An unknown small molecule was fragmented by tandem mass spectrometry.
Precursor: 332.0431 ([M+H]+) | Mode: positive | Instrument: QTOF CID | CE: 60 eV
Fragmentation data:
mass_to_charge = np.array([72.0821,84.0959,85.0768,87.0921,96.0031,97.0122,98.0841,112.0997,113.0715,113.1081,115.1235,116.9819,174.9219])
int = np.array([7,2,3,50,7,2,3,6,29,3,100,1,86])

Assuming [M+H]+, what neutral mass results? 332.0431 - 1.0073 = 331.0358 Da.
Allowing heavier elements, C12H18BrN3OS fits at +1.3 ppm (RDBE 5).
Interpreting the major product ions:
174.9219 C5H4BrS+, loss of C7H15N3O
115.1235 C6H15N2+, loss of C6H4BrNOS
113.1081 C6H13N2+, loss of C6H6BrNOS
113.0715 C5H9N2O+, loss of C7H10BrNS
112.0997 C6H12N2+, loss of C6H7BrNOS
98.0841 C5H10N2+, loss of C7H9BrNOS
96.0031 C5H4S+, loss of C7H15BrN3O
87.0921 C4H11N2+, loss of C8H8BrNOS
72.0821 C4H10N+, loss of C8H9BrN2OS
Portions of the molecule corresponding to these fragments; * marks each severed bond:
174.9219 *Cc1cc(Br)cs1
115.1235 *N1CCCN(C)CC1
113.1081 *N1CCCN(C)CC1
112.0997 *N1CCCN(C)CC1
Our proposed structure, CN1CCCN(C(=O)NCc2cc(Br)cs2)CC1, matches the formula C12H18BrN3OS.
